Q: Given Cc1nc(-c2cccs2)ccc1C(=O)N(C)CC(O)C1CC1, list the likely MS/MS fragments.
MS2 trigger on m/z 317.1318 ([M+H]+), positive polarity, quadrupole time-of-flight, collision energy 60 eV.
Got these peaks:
103.0546;9
110.0065;3
115.0542;4
121.0112;9
122.0188;4
130.0654;18
133.0109;9
134.0181;5
140.0500;10
141.0572;11
147.0269;100
149.0242;6
159.0146;5 C9H5NS+
173.0300;38 C10H7NS+
174.0377;69 C10H8NS+
202.0325;7 C11H8NOS+
Collision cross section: 178.5
